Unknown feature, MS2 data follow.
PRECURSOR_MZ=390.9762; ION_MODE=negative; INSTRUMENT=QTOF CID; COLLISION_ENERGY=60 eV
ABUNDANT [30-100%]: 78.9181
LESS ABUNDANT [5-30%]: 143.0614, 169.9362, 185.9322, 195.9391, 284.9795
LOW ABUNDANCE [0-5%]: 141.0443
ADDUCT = [M-H]-
FORMULA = C16H13BrN2O3S
SMILES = COc1cc(S(=O)(=O)Nc2cnc3ccccc3c2)ccc1Br
